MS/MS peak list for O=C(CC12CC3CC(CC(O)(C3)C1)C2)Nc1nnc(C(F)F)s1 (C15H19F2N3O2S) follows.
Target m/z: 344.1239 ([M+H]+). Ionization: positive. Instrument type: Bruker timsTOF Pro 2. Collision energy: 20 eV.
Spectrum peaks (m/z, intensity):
Big peaks [above 30% of base peak]: 152.009	193.123	344.124 | Mid-size peaks [5-30%]: 133.065	151.112	165.127	326.113 | Small peaks [below 5%]: 154.005
CCS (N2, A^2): 181.1
